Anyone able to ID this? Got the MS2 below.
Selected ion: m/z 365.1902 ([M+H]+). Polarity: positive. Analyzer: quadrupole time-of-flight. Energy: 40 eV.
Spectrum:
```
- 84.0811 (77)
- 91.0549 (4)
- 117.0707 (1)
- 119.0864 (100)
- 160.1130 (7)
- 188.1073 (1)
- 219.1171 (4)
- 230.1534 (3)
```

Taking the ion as [M+H]+, the neutral mass is 365.1902 - 1.0073 = 364.1829 Da.
Got 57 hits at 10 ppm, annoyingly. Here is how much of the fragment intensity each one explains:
C14H23F3N6O2 -1.5 ppm, 99%
C19H28N2O3S +2.4 ppm, 98%
C20H21FN6 +4.8 ppm, 100%
C10H25N10O3P -5.3 ppm, 100%
Coverage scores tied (C19H28N2O3S, C20H21FN6); formula set to C19H28N2O3S (+2.4 ppm, RDBE 7).
Assigned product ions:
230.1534 C15H20NO+, loss of C4H9NO2S
160.1130 C11H14N+, loss of C8H15NO3S
119.0864 C9H11+, loss of C10H18N2O3S
91.0549 C7H7+, loss of C12H22N2O3S; benzyl/tropylium
84.0811 C5H10N+, loss of C14H19NO3S; tetrahydropyridinium (piperidine type)
Record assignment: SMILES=O=C(Cc1cc(C)ccc1C)N1CCC(N2CCS(=O)(=O)CC2)CC1; formula=C19H28N2O3S
